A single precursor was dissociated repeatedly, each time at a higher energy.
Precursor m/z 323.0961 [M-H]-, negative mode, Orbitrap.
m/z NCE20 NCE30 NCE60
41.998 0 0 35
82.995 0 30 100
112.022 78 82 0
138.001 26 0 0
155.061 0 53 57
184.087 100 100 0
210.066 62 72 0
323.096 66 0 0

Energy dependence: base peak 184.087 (C11H10N3-) at low CE -> 82.995 (C4H3S-) at high CE.
Give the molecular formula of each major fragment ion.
210.066 C12H8N3O-; 184.087 C11H10N3-; 138.001 C6H4NOS-; 112.022 C5H6NS-; 82.995 C4H3S-; 41.998 CNO-
Which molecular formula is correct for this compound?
C17H16N4OS
Proposed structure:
O=C(NCc1cccs1)NCc1cccnc1-c1cccnc1
